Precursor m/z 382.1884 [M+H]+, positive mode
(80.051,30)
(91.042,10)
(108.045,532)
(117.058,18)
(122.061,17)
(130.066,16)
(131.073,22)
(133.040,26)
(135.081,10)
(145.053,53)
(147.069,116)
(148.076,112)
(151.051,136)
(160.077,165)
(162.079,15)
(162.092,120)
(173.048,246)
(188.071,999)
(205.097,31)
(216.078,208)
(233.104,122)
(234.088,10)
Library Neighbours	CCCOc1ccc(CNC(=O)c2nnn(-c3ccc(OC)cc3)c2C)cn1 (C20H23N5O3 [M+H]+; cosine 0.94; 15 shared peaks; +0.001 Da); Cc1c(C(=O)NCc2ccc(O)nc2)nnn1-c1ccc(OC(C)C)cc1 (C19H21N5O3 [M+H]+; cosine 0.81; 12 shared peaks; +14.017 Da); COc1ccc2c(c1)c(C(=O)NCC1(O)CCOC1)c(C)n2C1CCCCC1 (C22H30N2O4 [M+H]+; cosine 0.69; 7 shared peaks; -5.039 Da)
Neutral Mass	381.1801
Candidate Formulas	C13H28F4N3O3P (+1.8 ppm), C20H23N5O3 (+2.7 ppm), C18H25F2N5S (+3.3 ppm), C25H23N3O (-7.8 ppm); 58 CHNOPSFCl formulas within 10 ppm
Formula	C20H23N5O3
Fragments	216.078 C11H10N3O2+, 151.051 C7H7N2O2+, 108.045 C6H6NO+
Smiles	COc1ccc(-n2nnc(C(=O)NCc3ccc(OC(C)C)nc3)c2C)cc1
Instrument	Bruker timsTOF Pro 2
Collision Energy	40 eV
Ccs	207.5
